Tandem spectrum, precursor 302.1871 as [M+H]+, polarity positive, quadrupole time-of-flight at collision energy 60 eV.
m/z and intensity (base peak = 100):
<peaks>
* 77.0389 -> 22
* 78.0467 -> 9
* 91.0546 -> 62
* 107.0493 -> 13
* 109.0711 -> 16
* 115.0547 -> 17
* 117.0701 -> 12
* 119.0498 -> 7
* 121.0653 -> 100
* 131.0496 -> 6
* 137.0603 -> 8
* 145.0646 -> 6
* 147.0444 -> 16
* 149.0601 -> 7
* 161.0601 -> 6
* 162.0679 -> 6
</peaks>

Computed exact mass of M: 301.1790. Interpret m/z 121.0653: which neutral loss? C9H15N3O. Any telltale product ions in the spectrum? 91.0546 = benzyl/tropylium; 77.0389 = phenyl. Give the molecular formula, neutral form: C17H23N3O2. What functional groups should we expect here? methoxy, secondary amine, benzene ring, pyrazole. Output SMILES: COc1ccc2c(c1)C(NCCCn1cccn1)CCCO2.
